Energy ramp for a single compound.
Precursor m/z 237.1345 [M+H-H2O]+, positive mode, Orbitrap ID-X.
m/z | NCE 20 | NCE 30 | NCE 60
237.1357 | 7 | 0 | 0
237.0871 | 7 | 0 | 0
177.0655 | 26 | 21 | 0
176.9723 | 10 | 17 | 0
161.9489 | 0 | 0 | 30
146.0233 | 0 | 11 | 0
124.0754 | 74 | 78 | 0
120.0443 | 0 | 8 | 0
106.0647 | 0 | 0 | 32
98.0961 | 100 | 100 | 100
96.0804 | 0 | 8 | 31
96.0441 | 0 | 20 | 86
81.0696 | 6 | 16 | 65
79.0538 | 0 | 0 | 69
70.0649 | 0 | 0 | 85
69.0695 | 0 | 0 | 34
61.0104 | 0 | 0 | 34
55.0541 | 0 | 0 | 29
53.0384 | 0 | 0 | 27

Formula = C11H18N4O3
Smiles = Cc1nc(CNC(=O)N2CCCC(C)(O)C2)no1
